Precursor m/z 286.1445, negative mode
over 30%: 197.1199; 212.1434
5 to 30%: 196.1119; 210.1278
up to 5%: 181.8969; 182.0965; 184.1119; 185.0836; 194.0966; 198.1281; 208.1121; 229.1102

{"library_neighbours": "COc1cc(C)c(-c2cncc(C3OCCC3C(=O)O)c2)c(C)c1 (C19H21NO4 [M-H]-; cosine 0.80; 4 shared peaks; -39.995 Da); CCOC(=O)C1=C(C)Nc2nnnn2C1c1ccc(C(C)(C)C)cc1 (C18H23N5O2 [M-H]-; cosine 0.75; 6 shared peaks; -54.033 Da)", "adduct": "[M-H]-", "formula": "C17H21NO3", "fragments": "229.1102 C14H15NO2-; 210.1278 C15H16N-; 198.1281 C14H16N-; 194.0966 C14H12N-", "class": "Indolyl carboxylic acids and derivatives", "name": "etodolac", "smiles": "CCc1cccc2c3c([nH]c12)C(CC)(CC(=O)O)OCC3", "instrument": "Orbitrap ID-X", "collision_energy": "NCE 60"}
